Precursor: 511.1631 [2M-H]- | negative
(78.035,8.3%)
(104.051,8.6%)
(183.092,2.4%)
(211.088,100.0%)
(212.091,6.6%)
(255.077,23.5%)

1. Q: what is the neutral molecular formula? C14H12N2O3
2. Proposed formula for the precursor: C28H23N4O6-
3. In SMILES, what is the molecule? O=C(NC(C(=O)O)c1ccccc1)c1ccncc1
4. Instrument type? Bruker timsTOF Pro 2
5. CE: 20/40/60 eV combined
6. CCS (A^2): 222.1
